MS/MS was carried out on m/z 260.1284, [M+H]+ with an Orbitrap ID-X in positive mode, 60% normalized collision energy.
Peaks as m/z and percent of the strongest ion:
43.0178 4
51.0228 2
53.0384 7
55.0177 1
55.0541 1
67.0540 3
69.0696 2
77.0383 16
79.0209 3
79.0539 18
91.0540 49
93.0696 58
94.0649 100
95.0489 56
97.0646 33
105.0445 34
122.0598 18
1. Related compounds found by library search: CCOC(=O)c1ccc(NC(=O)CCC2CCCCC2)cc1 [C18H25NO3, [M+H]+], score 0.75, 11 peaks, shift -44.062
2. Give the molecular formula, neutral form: C15H17NO3
3. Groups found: carboxylic acid; aldehyde; aniline nitrogen; benzene ring
4. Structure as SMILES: CC=CC=CC(CC(=O)O)Nc1ccc(C=O)cc1
